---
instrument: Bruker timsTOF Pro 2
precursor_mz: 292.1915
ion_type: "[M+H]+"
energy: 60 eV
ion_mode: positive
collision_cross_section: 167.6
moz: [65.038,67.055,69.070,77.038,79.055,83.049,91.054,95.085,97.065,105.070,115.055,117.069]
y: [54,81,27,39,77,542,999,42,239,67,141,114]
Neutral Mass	291.1834
Precursor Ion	C17H26NO3+
Fragments	117.069 C9H9+, 115.055 C9H7+, 105.070 C8H9+, 97.065 C6H9O+, 91.054 C7H7+, 83.049 C5H7O+, 79.055 C6H7+, 67.055 C5H7+
Formula	C17H25NO3
Rdbe	6
Smiles	CC(C(=O)NC(CO)Cc1ccccc1)C1CCOCC1
